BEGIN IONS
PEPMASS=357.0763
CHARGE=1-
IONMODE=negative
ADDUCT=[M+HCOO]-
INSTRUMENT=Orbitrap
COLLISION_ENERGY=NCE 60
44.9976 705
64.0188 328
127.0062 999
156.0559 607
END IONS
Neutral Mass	312.0778
Candidate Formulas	C11H10F2N6O3 (-0.5 ppm), C16H13ClN4O (+1.0 ppm), C19H14F2S (-1.1 ppm); 34 CHNOPSFCl formulas within 5 ppm
Formula	C16H13ClN4O
Rdbe	12
Smiles	Cc1c(C(=O)Nc2ccccc2)cnn1-c1cccnc1Cl
